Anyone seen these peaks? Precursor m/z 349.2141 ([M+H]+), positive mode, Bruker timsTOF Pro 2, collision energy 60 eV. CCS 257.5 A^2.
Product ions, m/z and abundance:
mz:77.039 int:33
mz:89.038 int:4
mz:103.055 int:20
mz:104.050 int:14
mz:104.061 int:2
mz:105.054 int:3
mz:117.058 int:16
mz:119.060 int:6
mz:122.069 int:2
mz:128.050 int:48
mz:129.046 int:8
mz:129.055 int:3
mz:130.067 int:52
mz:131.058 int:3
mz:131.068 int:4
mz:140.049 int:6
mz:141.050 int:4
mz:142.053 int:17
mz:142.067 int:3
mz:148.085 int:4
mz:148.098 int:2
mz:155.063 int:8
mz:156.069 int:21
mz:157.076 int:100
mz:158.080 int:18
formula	C20H24N6
fragments	157.076 C10H9N2+, 156.069 C10H8N2+, 142.053 C9H6N2+, 128.050 C9H6N+, 77.039 C6H5+
smiles	Cc1ccc(N2CCCC(NCc3cnn(-c4ccccc4)c3)C2)nn1
